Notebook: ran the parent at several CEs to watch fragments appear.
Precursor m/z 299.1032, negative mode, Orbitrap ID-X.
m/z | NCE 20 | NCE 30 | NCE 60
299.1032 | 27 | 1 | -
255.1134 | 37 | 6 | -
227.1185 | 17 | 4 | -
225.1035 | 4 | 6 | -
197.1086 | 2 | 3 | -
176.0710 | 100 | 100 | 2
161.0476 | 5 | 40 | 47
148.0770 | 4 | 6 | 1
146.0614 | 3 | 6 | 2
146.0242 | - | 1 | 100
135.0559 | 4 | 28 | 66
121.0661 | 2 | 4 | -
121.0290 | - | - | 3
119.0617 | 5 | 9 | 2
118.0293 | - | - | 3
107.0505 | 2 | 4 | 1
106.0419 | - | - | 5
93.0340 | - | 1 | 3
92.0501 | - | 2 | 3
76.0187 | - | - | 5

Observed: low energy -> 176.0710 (C10H10NO2-) base peak; high energy -> 146.0242 (C8H4NO2-) base peak.
Q: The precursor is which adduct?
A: [M-H]-
Q: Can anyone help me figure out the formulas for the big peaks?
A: 255.1134 C15H15N2O2-, 227.1185 C14H15N2O-, 176.0710 C10H10NO2-, 161.0476 C9H7NO2-, 146.0242 C8H4NO2-, 135.0559 C7H7N2O-
Q: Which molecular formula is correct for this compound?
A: C16H16N2O4
Q: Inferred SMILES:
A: COc1cccc(CN(C)C(=O)c2ccc(C(=O)O)cn2)c1
